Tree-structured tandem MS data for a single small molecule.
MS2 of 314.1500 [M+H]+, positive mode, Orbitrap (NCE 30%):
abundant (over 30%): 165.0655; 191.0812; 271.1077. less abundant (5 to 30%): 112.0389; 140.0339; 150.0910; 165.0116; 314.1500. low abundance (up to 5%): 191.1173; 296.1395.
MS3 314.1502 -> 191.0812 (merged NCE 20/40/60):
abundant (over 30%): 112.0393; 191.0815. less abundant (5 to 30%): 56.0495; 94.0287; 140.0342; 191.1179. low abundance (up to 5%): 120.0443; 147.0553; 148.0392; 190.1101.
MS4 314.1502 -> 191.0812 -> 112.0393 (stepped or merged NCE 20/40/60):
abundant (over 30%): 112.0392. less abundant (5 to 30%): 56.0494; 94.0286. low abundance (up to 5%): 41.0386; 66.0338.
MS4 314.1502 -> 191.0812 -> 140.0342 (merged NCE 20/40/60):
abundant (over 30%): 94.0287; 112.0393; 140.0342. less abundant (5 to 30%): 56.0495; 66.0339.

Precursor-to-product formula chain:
C17H20N3O3+ -(C7H9NO)-> C10H11N2O2+
{"formula": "C17H19N3O3", "smiles": "c1ccc(OC)cc1N1CCN(C(=O)c2cccc(=O)[nH]2)CC1"}
